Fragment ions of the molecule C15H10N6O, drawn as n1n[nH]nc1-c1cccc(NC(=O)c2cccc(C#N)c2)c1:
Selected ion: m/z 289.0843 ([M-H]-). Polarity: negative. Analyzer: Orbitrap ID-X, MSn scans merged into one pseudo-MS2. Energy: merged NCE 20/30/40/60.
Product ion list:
peak_list <- data.frame(mzs = c(41.998, 205.077, 206.061, 231.056, 232.064, 233.072, 261.079, 289.086),
  intensities = c(22, 28, 29, 100, 22, 61, 99, 30))
